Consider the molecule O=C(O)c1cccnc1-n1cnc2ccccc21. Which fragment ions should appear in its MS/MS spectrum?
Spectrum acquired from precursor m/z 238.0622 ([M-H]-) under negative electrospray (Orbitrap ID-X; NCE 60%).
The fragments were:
mz=41.014 int=0.02, mz=50.003 int=0.03, mz=66.034 int=0.04, mz=90.034 int=0.07 [C6H4N-], mz=91.030 int=0.10, mz=92.050 int=0.02, mz=93.045 int=0.04, mz=115.030 int=0.06 [C7H3N2-], mz=117.045 int=0.36 [C7H5N2-], mz=118.041 int=0.58, mz=140.050 int=0.03, mz=141.045 int=0.07, mz=165.045 int=0.11, mz=166.040 int=0.04, mz=167.061 int=0.43, mz=179.048 int=0.02, mz=192.056 int=1.00 [C12H6N3-], mz=194.072 int=0.18 [C12H8N3-], mz=210.067 int=0.03 [C12H8N3O-]
